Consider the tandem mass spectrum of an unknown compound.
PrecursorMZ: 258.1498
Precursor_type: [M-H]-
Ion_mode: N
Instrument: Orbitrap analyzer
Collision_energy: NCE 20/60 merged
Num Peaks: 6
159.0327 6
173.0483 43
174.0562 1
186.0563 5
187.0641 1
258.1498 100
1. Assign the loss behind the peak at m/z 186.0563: C5H12
2. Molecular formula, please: C16H21NO2
3. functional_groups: phenol; benzene ring; pyridine
4. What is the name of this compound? 2-HEPTYL-3-HYDROXY-4-QUINOLONE
5. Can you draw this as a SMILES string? CCCCCCCc1[nH]c2ccccc2c(=O)c1O
6. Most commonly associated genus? Pseudomonas
